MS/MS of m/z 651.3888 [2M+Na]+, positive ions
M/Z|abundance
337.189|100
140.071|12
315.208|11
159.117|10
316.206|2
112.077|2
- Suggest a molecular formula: C19H26N2O2
- Precursor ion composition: C38H52N4NaO4+
- Which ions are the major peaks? 337.189 C19H26N2NaO2+; 159.117 C12H15+; 140.071 C7H10NO2+
- Give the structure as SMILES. c1cc(C2CCCN2C(=O)C2CCN(C)C(=O)C2)cc(C)c1C
- Instrument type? Bruker timsTOF Pro 2
- CE: 60 eV
- Collision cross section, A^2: 257.9
